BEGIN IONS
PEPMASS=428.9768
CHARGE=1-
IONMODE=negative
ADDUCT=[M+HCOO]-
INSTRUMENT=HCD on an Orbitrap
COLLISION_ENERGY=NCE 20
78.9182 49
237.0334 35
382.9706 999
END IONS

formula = C14H13BrN2O4S
precursor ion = C15H14BrN2O6S-
smiles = O=C(Nc1cccc(N2CCCS2(=O)=O)c1)c1ccc(Br)o1
